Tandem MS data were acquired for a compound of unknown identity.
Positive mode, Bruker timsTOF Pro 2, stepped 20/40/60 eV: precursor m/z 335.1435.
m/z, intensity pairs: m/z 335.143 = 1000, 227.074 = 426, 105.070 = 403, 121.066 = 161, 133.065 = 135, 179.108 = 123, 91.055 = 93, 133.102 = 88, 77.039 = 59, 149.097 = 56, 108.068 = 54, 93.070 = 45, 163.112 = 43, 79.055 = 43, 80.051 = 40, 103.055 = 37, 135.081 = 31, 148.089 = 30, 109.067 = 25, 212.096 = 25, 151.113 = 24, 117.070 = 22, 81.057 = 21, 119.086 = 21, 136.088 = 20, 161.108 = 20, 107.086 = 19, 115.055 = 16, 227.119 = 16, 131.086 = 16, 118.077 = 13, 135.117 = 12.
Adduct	[M+H]+
Neutral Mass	334.1351
Precursor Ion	C17H23N2O3S+
Fragments	227.074 C11H15O3S+; 149.097 C10H13O+; 133.102 C10H13+; 121.066 C8H9O+; 108.068 C6H8N2+; 105.070 C8H9+; 91.055 C7H7+; 77.039 C6H5+
Diagnostic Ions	91.055 = benzyl/tropylium, 77.039 = phenyl
Formula	C17H22N2O3S
Rdbe	8
Groups	methoxy; aniline nitrogen; sulfonamide; benzene ring; pyridine
Smiles	c1(S(=O)(=O)Nc2cc(C)ccn2)cc(C(C)C)c(C)cc1OC
